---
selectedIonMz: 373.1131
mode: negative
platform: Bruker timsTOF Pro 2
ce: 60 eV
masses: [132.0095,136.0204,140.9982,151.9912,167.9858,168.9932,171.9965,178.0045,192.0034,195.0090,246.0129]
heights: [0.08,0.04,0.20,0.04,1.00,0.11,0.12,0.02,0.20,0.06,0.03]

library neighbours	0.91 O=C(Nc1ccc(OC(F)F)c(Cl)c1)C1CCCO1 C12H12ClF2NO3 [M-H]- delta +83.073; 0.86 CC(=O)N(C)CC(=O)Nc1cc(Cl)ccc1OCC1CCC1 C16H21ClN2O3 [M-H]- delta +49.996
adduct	[M-H]-
formula	C17H21ClF2N2O3
fragments	192.0034 C7H5ClF2NO-, 171.9965 C7H4ClFNO-, 167.9858 C7H3ClNO2-, 151.9912 C7H3ClNO-, 136.0204 C7H3FNO-, 132.0095 C7H2NO2-
smiles	O=C(Nc1ccc(OC(F)F)c(Cl)c1)C1COCCN1CC1CCC1
